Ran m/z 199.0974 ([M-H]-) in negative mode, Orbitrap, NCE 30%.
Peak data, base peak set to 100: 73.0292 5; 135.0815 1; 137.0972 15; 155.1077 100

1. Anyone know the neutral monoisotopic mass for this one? 200.1049
2. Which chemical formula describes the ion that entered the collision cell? C10H15O4-
3. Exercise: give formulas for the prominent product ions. 155.1077 C9H15O2-, 137.0972 C9H13O-, 73.0292 C3H5O2-
4. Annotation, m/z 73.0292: C3H5O2-
5. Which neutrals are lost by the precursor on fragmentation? CO2 (carbon dioxide) to 155.1077
6. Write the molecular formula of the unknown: C10H16O4
7. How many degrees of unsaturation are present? 3
8. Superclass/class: Fatty acids and conjugates
9. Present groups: carboxylic acid
10. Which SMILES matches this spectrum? CC(CC=CCC(C)C(=O)O)C(=O)O
